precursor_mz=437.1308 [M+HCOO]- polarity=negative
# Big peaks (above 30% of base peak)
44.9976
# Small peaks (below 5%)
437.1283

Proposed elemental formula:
C20H25ClN2O2S
Ring/double-bond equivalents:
9
Structure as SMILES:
CC(O)c1ccc(C2(CNC(=O)NCc3ccc(Cl)cc3)CCCC2)s1
Which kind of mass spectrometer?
Orbitrap ID-X
Energy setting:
NCE 15%
